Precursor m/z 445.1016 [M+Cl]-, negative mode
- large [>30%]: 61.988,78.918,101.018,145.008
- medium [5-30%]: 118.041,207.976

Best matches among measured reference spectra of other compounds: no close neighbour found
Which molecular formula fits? C19H21ClF2N4O2
Which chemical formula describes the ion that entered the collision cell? C19H21Cl2F2N4O2-
Notes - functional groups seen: amide, lactam, benzene ring, pyrazole, aryl chloride
Structure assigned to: N-[1-(4-chlorophenyl)-2-oxopyrrolidin-3-yl]-5-(difluoromethyl)-1-(2-methylpropyl)-1H-pyrazole-4-carboxamide
Connectivity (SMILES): CC(C)Cn1ncc(C(=O)NC2CCN(c3ccc(Cl)cc3)C2=O)c1C(F)F
Instrument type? Orbitrap ID-X
CE: NCE 60%
